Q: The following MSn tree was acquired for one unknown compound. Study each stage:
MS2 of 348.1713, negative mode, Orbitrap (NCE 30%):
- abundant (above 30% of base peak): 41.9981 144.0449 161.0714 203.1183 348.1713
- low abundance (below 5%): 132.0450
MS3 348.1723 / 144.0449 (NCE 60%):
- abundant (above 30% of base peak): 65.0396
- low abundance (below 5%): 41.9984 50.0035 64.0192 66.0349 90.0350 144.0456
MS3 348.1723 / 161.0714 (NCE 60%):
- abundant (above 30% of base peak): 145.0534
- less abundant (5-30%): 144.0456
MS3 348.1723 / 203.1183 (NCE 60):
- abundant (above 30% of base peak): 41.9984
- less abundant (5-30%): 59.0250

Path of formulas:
C21H22N3O2-, minus C12H16N2O gives C9H6NO-
C21H22N3O2-, minus C12H13NO gives C9H9N2O-
C21H22N3O2-, minus C9H7NO gives C12H15N2O-
1. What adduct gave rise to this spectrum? [M-H]-
2. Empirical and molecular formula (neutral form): C21H23N3O2
3. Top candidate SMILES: c1cccc2c1CCCCC2NC(=O)NCc1ccc2c(c1)CC(=O)N2
